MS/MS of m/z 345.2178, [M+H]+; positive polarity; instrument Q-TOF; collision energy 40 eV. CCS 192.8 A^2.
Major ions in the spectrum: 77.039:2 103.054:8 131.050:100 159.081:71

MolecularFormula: C20H28N2O3. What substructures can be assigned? amide; carbamate; benzene ring; piperidine. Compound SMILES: CCOC(=O)N(C)C1CCN(C(=O)c2ccc(C3CCC3)cc2)CC1.
